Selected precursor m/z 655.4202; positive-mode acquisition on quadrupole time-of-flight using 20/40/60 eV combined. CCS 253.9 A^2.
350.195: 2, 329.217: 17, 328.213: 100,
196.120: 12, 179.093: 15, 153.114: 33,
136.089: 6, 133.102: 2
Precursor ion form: [2M+H]+
Composition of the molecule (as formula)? C18H25N5O
Structure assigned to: 1-[1-(3,5-dimethylphenyl)ethyl]-3-({5H,6H,7H,8H-[1,2,4]triazolo[4,3-a]pyridin-3-yl}methyl)urea
Top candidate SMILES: Cc1cc(C)cc(C(C)NC(=O)NCc2nnc3n2CCCC3)c1
